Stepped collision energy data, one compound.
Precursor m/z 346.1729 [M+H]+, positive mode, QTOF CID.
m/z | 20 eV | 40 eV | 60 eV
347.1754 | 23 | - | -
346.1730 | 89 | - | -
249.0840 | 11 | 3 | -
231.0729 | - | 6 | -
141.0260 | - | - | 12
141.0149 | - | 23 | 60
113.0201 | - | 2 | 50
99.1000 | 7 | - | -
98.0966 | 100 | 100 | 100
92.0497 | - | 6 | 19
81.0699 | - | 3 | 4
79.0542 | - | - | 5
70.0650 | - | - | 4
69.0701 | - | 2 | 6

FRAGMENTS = 249.0840 C13H11F2N2O+; 141.0149 C7H3F2O+; 113.0201 C6H3F2+; 98.0966 C6H12N+; 92.0497 C6H6N+
FORMULA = C19H21F2N3O
SMILES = O=C(c1ccc(F)c(F)c1)N(Cc1ccccn1)C1CCCNCC1
